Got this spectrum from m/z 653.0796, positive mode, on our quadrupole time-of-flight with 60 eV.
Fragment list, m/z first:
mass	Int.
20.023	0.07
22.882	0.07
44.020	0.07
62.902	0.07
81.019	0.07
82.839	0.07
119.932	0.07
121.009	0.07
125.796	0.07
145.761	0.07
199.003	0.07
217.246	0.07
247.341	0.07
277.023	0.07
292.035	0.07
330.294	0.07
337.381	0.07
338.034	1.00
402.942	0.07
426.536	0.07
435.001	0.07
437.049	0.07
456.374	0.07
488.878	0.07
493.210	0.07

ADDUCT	[2M+Na]+
NEUTRAL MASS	315.0444
PRECURSOR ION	C24H28Cl2N6NaO6S2+
FRAGMENTS	338.034 C12H14ClN3NaO3S+
FORMULA	C12H14ClN3O3S
GROUPS	sulfonamide, benzene ring, aryl chloride
SMILES	CC(C)c1nnc(NS(=O)(=O)c2cc(C)ccc2Cl)o1
